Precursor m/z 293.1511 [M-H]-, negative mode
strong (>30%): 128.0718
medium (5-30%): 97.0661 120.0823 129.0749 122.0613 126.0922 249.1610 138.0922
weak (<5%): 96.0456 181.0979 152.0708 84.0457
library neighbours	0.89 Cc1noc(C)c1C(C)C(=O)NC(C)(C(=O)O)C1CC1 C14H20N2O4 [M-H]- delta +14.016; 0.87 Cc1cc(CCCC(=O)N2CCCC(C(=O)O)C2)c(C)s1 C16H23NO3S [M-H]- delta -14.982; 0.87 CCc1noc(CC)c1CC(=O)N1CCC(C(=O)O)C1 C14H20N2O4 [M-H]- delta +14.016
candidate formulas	C15H22N2O4 (+1.4 ppm), C9H23N6O3P (+4.9 ppm), C15H25ClF2O (+7.4 ppm); 21 CHNOPSFCl formulas within 10 ppm
formula	C15H22N2O4
precursor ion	C15H21N2O4-
neutral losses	CO2 (carbon dioxide) to 249.1610
groups	carboxylic acid; amide; piperidine
smiles	Cc1noc(C)c1C(C)CC(=O)N1CCCC(C(=O)O)C1
name	1-[3-(3,5-dimethyl-1,2-oxazol-4-yl)butanoyl]piperidine-3-carboxylic acid
instrument	Bruker timsTOF Pro 2
collision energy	40 eV
ccs	170.0
